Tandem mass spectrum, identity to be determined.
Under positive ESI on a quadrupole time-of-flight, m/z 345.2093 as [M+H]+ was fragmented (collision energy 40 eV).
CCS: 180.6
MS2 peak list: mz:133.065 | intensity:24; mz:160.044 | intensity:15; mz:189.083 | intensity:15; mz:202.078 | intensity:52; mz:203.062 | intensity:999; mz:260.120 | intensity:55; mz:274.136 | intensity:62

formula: C19H25FN4O
smiles: CCC1CN(C)CCCN1C(=O)c1cc(C)n(-c2cccc(F)c2)n1
